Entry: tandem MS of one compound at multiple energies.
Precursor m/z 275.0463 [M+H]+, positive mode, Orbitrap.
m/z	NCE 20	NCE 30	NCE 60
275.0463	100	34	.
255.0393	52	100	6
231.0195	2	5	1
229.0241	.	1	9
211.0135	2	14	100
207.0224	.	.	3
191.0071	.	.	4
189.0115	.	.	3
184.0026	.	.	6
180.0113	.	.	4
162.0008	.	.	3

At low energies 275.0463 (C11H10F3N2OS+) dominates the spectrum; 211.0135 (C9H5F2N2S+) does so at high energies.
Q: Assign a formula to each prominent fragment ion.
255.0393 C11H9F2N2OS+; 211.0135 C9H5F2N2S+
Formula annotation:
C11H9F3N2OS
What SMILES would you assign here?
OC1CN(c2nc3c(C(F)(F)F)cccc3s2)C1
